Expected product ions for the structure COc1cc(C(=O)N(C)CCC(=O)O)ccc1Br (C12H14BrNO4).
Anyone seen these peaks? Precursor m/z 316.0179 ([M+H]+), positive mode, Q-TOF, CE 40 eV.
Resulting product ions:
ProductMz, norm. int.
77.039, 74
78.047, 315
154.951, 228
156.965, 72
169.937, 142
184.960, 529
212.955, 1000
Ion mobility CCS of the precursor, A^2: 163.4
